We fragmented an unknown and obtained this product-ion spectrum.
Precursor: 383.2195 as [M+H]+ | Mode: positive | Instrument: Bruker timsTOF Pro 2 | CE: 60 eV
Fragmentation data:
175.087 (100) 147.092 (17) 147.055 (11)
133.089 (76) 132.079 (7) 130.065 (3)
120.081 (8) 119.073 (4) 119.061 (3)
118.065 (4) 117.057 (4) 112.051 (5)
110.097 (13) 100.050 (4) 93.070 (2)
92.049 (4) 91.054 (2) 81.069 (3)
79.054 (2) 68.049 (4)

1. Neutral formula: C20H26N6O2
2. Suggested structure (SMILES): Cn1c(C2C(C3CC3)CCN2C(=O)NCc2ccnc(C3CC3)c2)n[nH]c1=O
